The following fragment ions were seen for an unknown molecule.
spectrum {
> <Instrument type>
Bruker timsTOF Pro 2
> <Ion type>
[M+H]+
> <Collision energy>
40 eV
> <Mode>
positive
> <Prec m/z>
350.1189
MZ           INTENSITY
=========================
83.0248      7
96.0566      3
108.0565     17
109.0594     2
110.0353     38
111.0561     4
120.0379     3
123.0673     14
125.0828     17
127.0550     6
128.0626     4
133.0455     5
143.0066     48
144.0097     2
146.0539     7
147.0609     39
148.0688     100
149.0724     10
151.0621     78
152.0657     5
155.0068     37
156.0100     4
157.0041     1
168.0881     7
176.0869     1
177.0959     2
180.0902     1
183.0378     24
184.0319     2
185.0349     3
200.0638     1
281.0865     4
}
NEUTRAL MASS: 349.1106
FRAGMENTS: 183.0378 C10H9ClF+, 168.0881 C6H10N5O+, 155.0068 C8H5ClF+, 151.0621 C6H7N4O+, 148.0688 C10H9F+, 147.0609 C10H8F+, 143.0066 C7H5ClF+, 83.0248 C3H3N2O+
FORMULA: C16H17ClFN5O
SMILES: O=C(NCC1(c2ccc(F)cc2Cl)CC1)N1CCn2ncnc2C1
